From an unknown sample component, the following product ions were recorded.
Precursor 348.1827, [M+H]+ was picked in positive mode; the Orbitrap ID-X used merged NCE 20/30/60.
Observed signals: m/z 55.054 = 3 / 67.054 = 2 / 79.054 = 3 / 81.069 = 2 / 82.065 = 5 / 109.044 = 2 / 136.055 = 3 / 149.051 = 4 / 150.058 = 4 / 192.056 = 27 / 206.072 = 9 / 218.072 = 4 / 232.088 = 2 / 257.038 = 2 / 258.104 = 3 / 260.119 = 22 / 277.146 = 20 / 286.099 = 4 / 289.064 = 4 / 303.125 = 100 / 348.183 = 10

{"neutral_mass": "347.1758", "precursor_ion": "C17H23FN5O2+", "fragments": "303.125 C15H16FN4O2+; 260.119 C14H15FN3O+; 192.056 C9H7FN3O+", "neutral_losses": "C2H7N (dimethylamine or ethylamine) to 303.125", "formula": "C17H22FN5O2", "rdbe": "9", "groups": "urea, benzene ring, piperidine, aryl fluoride", "smiles": "c1cccc(F)c1-n1c(CC2CCN(C(=O)NCC)CC2)n[nH]c1=O"}
